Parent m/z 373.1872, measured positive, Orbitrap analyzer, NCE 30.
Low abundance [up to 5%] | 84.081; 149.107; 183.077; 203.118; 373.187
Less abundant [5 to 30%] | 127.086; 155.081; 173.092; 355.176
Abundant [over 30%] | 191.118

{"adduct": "[M+H]+", "neutral_mass": "372.1798", "formula": "C19H24N4O4", "smiles": "CCC1(C)NC(=O)N(CC(=O)Nc2ccc3c(c2)CCCN3C(C)=O)C1=O"}
